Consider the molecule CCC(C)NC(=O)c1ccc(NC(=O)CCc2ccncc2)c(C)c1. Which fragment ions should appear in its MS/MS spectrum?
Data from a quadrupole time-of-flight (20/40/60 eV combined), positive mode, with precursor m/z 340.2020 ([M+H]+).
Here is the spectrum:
>30% | 106.065 [C7H8N+],134.061 [C8H8NO+],267.113 [C16H15N2O2+],340.202 [C20H26N3O2+]
5-30% | 77.039 [C6H5+],79.054,135.045
<5% | 93.057 [C6H7N+]
Collision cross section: 179.3
